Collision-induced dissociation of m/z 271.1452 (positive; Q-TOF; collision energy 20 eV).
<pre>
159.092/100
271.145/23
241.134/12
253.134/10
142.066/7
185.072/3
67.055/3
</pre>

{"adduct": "[M+H]+", "candidate_formulas": "C7H20FN6O2P (+3.6 ppm), C16H18N2O2 (+4.1 ppm), C13H22N2O2S (-8.4 ppm), C11H18F4N2O (+8.9 ppm); 20 CHNOPSFCl formulas within 10 ppm", "formula": "C16H18N2O2", "fragments": "253.134 C16H17N2O+; 241.134 C15H17N2O+; 159.092 C10H11N2+", "groups": "amide; nitrile; benzene ring", "smiles": "c1ccc(C2(NC(=O)CCC3CCO3)CC2)cc1C#N"}
